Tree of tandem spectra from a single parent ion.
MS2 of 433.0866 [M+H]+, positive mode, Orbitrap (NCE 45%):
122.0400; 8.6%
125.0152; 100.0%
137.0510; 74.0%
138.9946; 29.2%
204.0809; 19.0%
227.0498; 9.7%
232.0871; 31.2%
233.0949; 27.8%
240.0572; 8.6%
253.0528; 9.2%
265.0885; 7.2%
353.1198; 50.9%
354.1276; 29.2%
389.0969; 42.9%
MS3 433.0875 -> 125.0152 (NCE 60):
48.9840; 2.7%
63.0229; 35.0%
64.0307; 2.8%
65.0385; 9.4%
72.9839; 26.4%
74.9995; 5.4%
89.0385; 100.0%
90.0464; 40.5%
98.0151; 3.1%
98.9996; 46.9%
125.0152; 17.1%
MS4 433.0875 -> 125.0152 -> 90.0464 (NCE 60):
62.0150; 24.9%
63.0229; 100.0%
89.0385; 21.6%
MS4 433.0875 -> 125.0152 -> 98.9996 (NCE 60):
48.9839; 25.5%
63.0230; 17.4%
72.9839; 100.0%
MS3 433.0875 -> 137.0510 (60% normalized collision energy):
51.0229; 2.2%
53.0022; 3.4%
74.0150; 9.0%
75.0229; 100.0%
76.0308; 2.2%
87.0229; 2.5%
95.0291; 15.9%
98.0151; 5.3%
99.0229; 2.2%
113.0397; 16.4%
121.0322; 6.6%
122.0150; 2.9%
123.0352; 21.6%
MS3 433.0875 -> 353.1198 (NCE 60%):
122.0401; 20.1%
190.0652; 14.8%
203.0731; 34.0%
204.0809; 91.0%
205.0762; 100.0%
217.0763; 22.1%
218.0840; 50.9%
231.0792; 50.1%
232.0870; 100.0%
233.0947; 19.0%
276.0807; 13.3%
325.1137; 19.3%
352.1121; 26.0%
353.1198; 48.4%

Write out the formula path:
C23H15ClFN4O2+ -(C16H9FN4O2)-> C7H6Cl+ -(Cl)-> C7H6+
C23H15ClFN4O2+ -(C16H9FN4O2)-> C7H6Cl+ -(C2H2)-> C5H4Cl+
C23H15ClFN4O2+ -(CHClO2)-> C22H14FN4+
Formula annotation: C23H14ClFN4O2. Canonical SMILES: O=C(Cn1c(=O)n2nc(-c3cccc(F)c3)nc2c2ccccc21)c1cccc(Cl)c1.
